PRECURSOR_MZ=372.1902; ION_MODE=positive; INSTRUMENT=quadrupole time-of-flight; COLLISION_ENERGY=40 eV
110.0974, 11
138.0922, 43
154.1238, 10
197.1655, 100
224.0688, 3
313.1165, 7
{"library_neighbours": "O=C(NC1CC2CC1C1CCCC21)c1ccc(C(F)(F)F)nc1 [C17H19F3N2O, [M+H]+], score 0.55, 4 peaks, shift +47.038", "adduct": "[M+H]+", "formula": "C18H24F3N3O2", "smiles": "CCCNC(=O)C1CCN(C(C)C(=O)Nc2ccc(F)c(F)c2F)CC1"}
